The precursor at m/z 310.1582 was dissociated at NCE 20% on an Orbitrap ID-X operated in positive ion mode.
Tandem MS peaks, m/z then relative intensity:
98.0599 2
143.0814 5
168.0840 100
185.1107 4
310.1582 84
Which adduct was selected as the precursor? [M+H]+
Which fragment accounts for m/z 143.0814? C6H11N2O2+
Which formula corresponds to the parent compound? C15H23N3O2S
Sum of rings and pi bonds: 6
Name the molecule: (2R)-N-[1-(4-tert-butyl-1,3-thiazol-2-yl)ethyl]-6-oxopiperidine-2-carboxamide
Annotated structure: CC(NC(=O)C1CCCC(=O)N1)c1nc(C(C)(C)C)cs1
